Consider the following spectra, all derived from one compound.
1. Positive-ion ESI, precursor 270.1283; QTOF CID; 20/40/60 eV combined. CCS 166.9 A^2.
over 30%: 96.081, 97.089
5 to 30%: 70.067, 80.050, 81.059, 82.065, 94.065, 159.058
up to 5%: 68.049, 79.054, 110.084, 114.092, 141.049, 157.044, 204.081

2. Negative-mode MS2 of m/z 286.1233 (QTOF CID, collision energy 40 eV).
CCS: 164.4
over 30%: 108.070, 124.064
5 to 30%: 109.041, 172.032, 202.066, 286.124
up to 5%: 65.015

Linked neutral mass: 287.1316 from 270.1283 as [M+H-H2O]+, 287.1306 from 286.1233 as [M-H]-
1. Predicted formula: C12H21N3O3S
2. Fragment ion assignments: from the [M+H-H2O]+ precursor, 97.089 C6H11N+; 96.081 C6H10N+; 82.065 C5H8N+; 80.050 C5H6N+; 70.067 C4H8N+
3. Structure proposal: OC(CN(C)S(=O)(=O)c1c[nH]c(C(C)C)n1)C1CC1
4. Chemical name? N-(2-cyclopropyl-2-hydroxyethyl)-N-methyl-2-(propan-2-yl)-1H-imidazole-4-sulfonamide
